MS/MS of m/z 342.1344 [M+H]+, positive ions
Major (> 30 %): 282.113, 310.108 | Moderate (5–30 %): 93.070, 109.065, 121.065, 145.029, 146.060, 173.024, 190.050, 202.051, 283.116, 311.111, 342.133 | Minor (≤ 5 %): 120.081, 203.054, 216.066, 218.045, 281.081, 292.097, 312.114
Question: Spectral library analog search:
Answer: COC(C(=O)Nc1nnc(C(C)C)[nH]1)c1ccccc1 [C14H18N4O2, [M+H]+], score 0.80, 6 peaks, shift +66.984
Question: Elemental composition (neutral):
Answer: C19H19NO5
Question: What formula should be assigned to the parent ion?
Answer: C19H20NO5+
Question: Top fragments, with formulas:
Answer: 310.108 C18H16NO4+; 282.113 C17H16NO3+; 202.051 C11H8NO3+; 173.024 C10H5O3+; 145.029 C9H5O2+; 121.065 C8H9O+; 109.065 C7H9O+; 93.070 C7H9+
Question: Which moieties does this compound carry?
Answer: ester; amide; methoxy; benzene ring; piperidine
Question: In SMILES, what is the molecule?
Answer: COC(=O)C1CC12CCN(C(=O)c1cc3ccccc3c(=O)o1)CC2
Question: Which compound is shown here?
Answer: methyl 6-(1-oxo-1H-isochromene-3-carbonyl)-6-azaspiro[2.5]octane-1-carboxylate
Question: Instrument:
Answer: Bruker timsTOF Pro 2
Question: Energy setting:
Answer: 20 eV
Question: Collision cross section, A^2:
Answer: 181.8
